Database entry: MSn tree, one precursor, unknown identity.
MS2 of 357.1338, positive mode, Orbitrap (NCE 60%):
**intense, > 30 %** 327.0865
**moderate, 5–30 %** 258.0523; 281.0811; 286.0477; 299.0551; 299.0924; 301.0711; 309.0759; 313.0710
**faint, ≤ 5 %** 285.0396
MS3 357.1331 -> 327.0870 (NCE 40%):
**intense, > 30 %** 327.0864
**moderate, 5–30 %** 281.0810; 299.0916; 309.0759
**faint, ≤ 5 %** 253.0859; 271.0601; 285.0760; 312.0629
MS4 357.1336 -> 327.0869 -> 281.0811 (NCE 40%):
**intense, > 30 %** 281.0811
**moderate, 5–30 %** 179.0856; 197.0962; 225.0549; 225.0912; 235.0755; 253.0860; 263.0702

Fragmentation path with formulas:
C20H21O6+ -(C2H6)-> C18H15O6+ -(CH2O2)-> C17H13O4+
Q: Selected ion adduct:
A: [M+H]+
Q: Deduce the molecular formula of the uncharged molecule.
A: C20H20O6
Q: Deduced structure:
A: COC1=C(O)c2c(O)c3c(c4c(C)cc(O)c(c24)C1=O)OC(C)C3(C)C
Q: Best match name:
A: (+/-)-Deoxyherqueinone
